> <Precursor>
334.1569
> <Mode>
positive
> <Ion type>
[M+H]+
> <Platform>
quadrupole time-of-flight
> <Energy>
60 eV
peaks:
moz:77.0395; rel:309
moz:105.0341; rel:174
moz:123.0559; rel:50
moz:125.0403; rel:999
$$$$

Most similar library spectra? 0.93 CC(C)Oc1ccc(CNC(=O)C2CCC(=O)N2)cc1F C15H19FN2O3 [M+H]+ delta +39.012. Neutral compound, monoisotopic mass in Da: 333.1489. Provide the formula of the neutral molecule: C17H20FN3O3. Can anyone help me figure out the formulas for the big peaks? 125.0403 C7H6FO+, 123.0559 C6H7N2O+. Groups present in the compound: amide; benzene ring; aryl fluoride. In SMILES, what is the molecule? Cc1nc(C(=O)NCc2ccc(OC(C)C)c(F)c2)c(=O)[nH]c1C.
